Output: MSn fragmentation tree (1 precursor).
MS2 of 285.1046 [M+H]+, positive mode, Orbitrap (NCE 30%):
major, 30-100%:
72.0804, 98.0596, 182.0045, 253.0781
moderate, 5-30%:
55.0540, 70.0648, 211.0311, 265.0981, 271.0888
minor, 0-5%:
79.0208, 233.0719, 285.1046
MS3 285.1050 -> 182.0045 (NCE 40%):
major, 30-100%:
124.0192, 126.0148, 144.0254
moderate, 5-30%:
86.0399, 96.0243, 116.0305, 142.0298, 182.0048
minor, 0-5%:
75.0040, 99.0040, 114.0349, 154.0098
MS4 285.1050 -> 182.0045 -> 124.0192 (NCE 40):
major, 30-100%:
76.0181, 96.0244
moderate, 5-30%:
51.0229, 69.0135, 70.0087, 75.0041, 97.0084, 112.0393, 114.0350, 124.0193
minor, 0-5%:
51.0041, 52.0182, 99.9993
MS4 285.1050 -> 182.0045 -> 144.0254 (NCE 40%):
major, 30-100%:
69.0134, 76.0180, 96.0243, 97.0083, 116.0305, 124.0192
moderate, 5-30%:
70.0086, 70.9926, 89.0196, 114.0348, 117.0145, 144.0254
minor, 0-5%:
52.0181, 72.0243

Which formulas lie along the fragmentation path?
C13H15F2N2O3+ -(C5H13NO)-> C8H2F2NO2+
formula: C13H14F2N2O3
smiles: C1CCCN1C(=O)Nc1ccc(F)c(C(=O)OC)c1F
